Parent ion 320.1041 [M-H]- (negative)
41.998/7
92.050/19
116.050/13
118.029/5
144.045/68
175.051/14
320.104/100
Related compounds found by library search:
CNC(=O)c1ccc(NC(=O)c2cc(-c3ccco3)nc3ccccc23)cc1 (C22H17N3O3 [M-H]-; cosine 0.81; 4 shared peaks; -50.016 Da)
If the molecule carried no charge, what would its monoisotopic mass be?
321.1113
Formula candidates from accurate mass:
C18H15N3O3 (+0.1 ppm), C16H17F2N3S (+0.8 ppm), C12H20ClF4NO2 (-1.5 ppm), C11H15N9OS (-2.0 ppm), C15H16FN3O4 (-3.4 ppm); 25 CHNOPSFCl formulas within 5 ppm
Assigned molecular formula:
C18H15N3O3
Any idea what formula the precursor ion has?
C18H14N3O3-
Determine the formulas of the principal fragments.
175.051 C9H7N2O2-; 144.045 C9H6NO-; 118.029 C7H4NO-; 116.050 C8H6N-; 92.050 C6H6N-; 41.998 CNO-
Fingerprint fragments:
41.998 = cyanate
Notes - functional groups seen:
amide, benzene ring, pyridine
Any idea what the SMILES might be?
CNC(=O)c1cccc(NC(=O)c2cc3ccccc3[nH]c2=O)c1
Instrument:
Orbitrap ID-X
Collision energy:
NCE 20/45/60 merged
